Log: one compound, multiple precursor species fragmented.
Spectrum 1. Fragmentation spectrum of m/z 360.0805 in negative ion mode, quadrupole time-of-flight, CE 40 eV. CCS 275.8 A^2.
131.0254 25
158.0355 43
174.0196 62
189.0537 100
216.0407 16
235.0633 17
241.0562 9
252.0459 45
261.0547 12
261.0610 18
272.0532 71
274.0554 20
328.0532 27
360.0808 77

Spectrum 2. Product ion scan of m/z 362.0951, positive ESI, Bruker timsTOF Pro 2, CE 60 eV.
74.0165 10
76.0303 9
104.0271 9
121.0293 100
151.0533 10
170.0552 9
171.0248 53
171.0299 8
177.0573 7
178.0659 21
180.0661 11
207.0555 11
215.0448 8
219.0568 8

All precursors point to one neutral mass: 361.0878 from 360.0805 as [M-H]-, 361.0878 from 362.0951 as [M+H]+.
Question: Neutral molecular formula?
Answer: C17H13F2N3O4
Question: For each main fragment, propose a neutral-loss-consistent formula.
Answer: from the [M-H]- precursor, 328.0532 C16H8F2N3O3-; 216.0407 C10H6N3O3-; 158.0355 C8H4N3O-; 131.0254 C7H3N2O-
Question: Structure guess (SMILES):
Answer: COC(=O)c1n[nH]c2ccc(NC(=O)c3ccc(OC(F)F)cc3)cc12
